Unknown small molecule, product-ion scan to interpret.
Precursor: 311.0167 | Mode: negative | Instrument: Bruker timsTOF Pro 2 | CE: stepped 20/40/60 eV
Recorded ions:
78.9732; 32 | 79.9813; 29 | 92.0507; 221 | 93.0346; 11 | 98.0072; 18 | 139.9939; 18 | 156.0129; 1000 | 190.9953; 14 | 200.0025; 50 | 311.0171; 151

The [M-H]- assignment implies a neutral mass of 311.0167 + 1.0073 = 312.0240 Da.
The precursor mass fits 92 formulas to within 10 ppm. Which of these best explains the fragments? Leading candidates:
C10H6F2N6O2S -0.4 ppm, 100%
C12H12N2O4S2 +0.4 ppm, 100%
C8H8F3N4O4P +1.4 ppm, 100%
Tied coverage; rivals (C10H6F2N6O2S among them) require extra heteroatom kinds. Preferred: C12H12N2O4S2, +0.4 ppm, RDBE 8.
Explaining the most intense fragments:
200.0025 C7H6NO4S-, loss of C5H5NS
156.0129 C6H6NO2S-, loss of C6H5NO2S
78.9732 HNO2S-, loss of C12H10NO2S
Candidate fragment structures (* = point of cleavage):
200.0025 *NS(=O)(=O)c1ccc(C(=O)O)cc1
156.0129 *NS(=O)(=O)c1ccc(*)cc1
78.9732 *NS(*)(=O)=O
Confirmed: Cc1ncc(CNS(=O)(=O)c2ccc(C(=O)O)cc2)s1 (C12H12N2O4S2).
